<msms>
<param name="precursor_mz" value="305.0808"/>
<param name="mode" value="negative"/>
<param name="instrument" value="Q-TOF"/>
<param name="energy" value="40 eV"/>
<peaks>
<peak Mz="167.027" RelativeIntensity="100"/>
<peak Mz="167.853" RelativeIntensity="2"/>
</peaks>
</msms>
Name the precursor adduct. [M-H]-
What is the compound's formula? C14H15ClN4O2
Identify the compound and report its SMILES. Cn1nncc1CNC(=O)C1CCOc2ccc(Cl)cc21
Which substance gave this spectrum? 6-chloro-N-[(1-methyl-1H-1,2,3-triazol-5-yl)methyl]-3,4-dihydro-2H-1-benzopyran-4-carboxamide
